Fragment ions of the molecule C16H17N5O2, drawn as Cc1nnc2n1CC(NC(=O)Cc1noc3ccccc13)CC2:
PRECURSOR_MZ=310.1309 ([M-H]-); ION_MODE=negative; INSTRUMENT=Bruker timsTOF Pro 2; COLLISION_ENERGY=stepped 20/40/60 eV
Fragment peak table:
- intense [above 30% of base peak]: 175.0513 310.1319
- moderate [5-30%]: 119.0504 132.0455 174.0434
- faint [below 5%]: 118.0299 147.0448 215.0829
